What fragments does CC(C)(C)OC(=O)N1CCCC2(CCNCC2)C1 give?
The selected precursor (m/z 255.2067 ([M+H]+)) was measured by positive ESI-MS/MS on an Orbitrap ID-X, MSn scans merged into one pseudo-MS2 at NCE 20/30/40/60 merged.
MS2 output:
57.0697=8 [C4H9+]
67.0541=13 [C5H7+]
109.1011=16 [C8H13+]
126.1276=17 [C8H16N+]
138.1277=20 [C9H16N+]
155.1542=100 [C9H19N2+]
199.1442=33 [C10H19N2O2+]
255.2069=7 [C14H27N2O2+]
